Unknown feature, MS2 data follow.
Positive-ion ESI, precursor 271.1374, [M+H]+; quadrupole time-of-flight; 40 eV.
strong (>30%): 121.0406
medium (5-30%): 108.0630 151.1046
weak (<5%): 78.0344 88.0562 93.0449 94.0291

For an [M+H]+ ion, the uncharged species has mass 271.1374 - 1.0073 = 270.1301 Da.
Searched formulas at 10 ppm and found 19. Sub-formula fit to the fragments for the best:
C9H17F3N4O2 -0.9 ppm, 11%
C10H21F2N2O2P -2.8 ppm, 11%
C12H16F2N4O +3.4 ppm, 100%
C11H18N4O4 -9.9 ppm, 89%
The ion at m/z 151.1046 discriminates the candidates: C12H16F2N4O gives C6H13F2N2+, while C11H18N4O4 offers no subformula.
Fragment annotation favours C12H16F2N4O, with a +3.4 ppm error and RDBE of 6.
Major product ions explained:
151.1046 C6H13F2N2+, loss of C6H4N2O
121.0406 C6H5N2O+, loss of C6H12F2N2
108.0630 C4H8F2N+, loss of C8H9N3O
We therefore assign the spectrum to O=C(Nc1cccnc1)N1CCN(CC(F)F)CC1, a compound of formula C12H16F2N4O.
